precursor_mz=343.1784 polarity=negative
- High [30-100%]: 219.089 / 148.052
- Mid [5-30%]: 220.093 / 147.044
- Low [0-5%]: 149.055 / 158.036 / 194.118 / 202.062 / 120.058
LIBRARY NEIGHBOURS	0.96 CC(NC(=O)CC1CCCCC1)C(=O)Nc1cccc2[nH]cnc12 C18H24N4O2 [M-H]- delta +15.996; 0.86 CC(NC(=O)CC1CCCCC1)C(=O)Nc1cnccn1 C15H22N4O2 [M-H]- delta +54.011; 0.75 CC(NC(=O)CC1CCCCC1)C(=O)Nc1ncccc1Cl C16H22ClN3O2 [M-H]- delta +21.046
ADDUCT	[M-H]-
CANDIDATE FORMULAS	C15H25FN4O4 (-0.9 ppm), C18H24N4O3 (+2.4 ppm), C9H29N8O2PS (-4.4 ppm), C18H24F4N2 (-5.5 ppm), C16H23F3N4O (+9.5 ppm); 41 CHNOPSFCl formulas within 10 ppm
FORMULA	C18H24N4O3
FRAGMENTS	219.089 C10H11N4O2-, 148.052 C7H6N3O-
SMILES	CC(NC(=O)CC1CCCCC1)C(=O)Nc1ccc2[nH]c(=O)[nH]c2c1
NAME	2-(2-cyclohexylacetamido)-N-(2-oxo-2,3-dihydro-1H-1,3-benzodiazol-5-yl)propanamide
INSTRUMENT	Bruker timsTOF Pro 2
COLLISION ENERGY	40 eV
CCS	195.4
